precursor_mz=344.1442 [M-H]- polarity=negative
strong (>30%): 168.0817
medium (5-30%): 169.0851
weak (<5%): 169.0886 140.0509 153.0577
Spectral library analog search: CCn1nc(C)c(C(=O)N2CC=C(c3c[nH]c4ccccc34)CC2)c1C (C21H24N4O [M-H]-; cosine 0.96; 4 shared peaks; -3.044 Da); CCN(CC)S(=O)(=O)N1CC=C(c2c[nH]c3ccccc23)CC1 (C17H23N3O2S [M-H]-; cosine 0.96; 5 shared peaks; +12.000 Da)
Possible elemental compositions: C13H26F2NO5P (-0.5 ppm), C9H25FN7O2PS (+0.8 ppm), C18H23N3O2S (+1.1 ppm); 56 CHNOPSFCl formulas within 10 ppm
Q: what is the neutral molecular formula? C18H23N3O2S
Formula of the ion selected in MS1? C18H22N3O2S-
What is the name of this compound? 3-[1-(piperidine-1-sulfonyl)-1,2,3,6-tetrahydropyridin-4-yl]-1H-indole
Inferred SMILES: C1CCCN(S(=O)(=O)N2CC=C(c3c[nH]c4ccccc34)CC2)C1
MS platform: Bruker timsTOF Pro 2
Energy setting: 40 eV
Collision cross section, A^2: 181.3
